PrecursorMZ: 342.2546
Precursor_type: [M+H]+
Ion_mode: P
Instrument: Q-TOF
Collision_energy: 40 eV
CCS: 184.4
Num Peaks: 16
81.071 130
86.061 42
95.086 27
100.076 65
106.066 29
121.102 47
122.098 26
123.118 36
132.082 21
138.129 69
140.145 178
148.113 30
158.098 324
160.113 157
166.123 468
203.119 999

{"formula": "C21H31N3O", "fragments": "203.119 C12H15N2O+; 166.123 C10H16NO+; 160.113 C11H14N+; 158.098 C11H12N+; 140.145 C9H18N+; 138.129 C9H16N+; 100.076 C5H10NO+; 81.071 C6H9+", "rdbe": "8", "smiles": "O=C(NCC1CCN(c2ccccc2)C1)N1CCCC1C1CCCC1"}
